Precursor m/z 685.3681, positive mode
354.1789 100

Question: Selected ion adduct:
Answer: [2M+Na]+
Question: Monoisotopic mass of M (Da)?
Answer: 331.1896
Question: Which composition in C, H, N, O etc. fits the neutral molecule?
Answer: C18H25N3O3
Question: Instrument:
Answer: Bruker timsTOF Pro 2
Question: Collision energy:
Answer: 40 eV
Question: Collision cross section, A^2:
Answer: 262.3
